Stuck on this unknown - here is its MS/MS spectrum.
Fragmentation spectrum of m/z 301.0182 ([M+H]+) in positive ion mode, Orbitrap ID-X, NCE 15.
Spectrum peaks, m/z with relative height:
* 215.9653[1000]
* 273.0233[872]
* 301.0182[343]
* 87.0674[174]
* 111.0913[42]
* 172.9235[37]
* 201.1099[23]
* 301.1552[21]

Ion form [M+H]+; neutral M computed as 301.0182 - 1.0073 = 300.0109.
The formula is C11H13BrN2O3 (-0.1 ppm, RDBE 6).
Product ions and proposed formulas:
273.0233 C10H14BrN2O2+, loss of carbon monoxide (CO)
215.9653 C7H7BrNO2+, loss of C4H7NO
172.9235 C5H2BrO2+, loss of C6H12N2O
111.0913 C6H11N2+, loss of C5H3BrO3
87.0674 C4H9NO+, loss of C7H5BrNO2
Fragment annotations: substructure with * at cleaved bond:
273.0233 *NCCN(C(=O)c1ccc(Br)o1)C(*)CC
215.9653 *CCN(*)C(=O)c1ccc(Br)o1
172.9235 *C(=O)c1ccc(Br)o1
87.0674 *NC(=O)C(*)CC
The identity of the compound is CCC1C(=O)NCCN1C(=O)c1ccc(Br)o1, formula C11H13BrN2O3.
